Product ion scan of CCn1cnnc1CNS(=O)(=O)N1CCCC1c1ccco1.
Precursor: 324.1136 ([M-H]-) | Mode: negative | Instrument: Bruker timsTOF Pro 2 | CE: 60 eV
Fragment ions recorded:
63.9632 26
64.9713 14
68.0253 3
69.0462 3
77.9662 15
81.0330 9
97.0525 100
Ion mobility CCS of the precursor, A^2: 174.8
